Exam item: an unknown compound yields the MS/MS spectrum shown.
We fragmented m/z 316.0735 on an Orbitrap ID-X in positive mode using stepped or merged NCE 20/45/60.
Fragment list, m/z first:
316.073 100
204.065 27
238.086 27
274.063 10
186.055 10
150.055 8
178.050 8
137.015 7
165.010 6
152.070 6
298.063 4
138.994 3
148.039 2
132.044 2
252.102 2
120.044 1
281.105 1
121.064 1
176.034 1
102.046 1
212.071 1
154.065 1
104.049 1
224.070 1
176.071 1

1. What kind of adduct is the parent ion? [M+H]+
2. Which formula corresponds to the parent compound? C17H14ClNO3
3. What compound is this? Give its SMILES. O=C1CC(c2ccccc2Cl)c2cc3c(cc2N1)OCCO3
